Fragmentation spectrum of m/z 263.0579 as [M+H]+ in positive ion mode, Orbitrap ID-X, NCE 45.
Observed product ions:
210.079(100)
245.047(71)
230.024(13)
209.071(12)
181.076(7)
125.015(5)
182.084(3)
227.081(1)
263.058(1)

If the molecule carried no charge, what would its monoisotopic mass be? 262.0509
Determine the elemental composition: C13H11ClN2O2
What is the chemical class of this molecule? Pyridinecarboxylic acids and derivatives
List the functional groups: carboxylic acid; aniline nitrogen; benzene ring; pyridine; aryl chloride
Translate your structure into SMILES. Cc1c(Cl)cccc1Nc1ncccc1C(=O)O
Name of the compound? Clonixin
